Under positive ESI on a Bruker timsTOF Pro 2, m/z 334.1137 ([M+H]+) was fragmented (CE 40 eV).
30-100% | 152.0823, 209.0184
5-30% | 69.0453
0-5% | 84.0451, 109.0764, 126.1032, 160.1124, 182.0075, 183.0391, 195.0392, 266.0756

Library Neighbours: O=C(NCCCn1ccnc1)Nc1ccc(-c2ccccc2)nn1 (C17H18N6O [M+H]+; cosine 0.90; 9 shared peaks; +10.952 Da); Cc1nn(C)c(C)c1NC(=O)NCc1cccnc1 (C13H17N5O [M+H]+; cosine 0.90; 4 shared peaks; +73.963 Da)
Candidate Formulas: C9H24ClN5O2S2 (+1.3 ppm), C15H16FN5OS (+1.4 ppm), C13H23Cl2F2NO2 (-2.9 ppm); 65 CHNOPSFCl formulas within 10 ppm
Formula: C15H16FN5OS
Fragments: 209.0184 C9H6FN2OS+; 183.0391 C8H8FN2S+; 152.0823 C7H10N3O+; 84.0451 C4H6NO+; 69.0453 C3H5N2+
Smiles: Cc1cc2sc(NC(=O)NCCCn3ccnc3)nc2cc1F
